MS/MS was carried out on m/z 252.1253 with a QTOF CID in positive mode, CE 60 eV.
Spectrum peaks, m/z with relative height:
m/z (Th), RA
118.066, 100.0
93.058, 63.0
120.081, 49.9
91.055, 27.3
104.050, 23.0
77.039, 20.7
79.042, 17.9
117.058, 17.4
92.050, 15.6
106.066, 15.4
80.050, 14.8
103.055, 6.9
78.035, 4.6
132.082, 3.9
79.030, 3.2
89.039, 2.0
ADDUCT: [M+H]+
FORMULA: C14H13N5
SMILES: n1ccc(C2CCN(c3nccnc3C#N)C2)cc1
